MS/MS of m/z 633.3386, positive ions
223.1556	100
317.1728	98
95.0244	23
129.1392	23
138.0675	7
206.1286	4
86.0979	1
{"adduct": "[2M+H]+", "formula": "C15H20N6O2", "fragments": "317.1728 C15H21N6O2+, 223.1556 C11H19N4O+, 206.1286 C11H16N3O+, 138.0675 C6H8N3O+, 129.1392 C7H17N2+, 95.0244 C4H3N2O+", "smiles": "CCCC1CN(C(=O)c2cn[nH]c2)CCN1C(=O)c1cn[nH]c1", "instrument": "Bruker timsTOF Pro 2", "collision_energy": "20/40/60 eV combined", "ccs": "239.9"}
